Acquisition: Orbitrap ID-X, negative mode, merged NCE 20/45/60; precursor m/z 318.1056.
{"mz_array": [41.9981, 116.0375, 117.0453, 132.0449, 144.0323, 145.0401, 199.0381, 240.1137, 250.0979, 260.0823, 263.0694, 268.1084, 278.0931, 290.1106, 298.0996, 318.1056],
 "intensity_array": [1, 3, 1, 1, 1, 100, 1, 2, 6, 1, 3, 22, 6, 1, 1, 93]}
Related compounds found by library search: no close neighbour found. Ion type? [M-H]-. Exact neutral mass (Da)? 319.1132. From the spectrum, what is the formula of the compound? C16H15F2N3O2. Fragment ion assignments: 268.1084 C15H14N3O2-, 250.0979 C15H12N3O-, 145.0401 C8H5N2O-. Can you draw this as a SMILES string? C1CN(C(=O)c2cc3ccncc3c(=O)[nH]2)CCC12CC2(F)F.
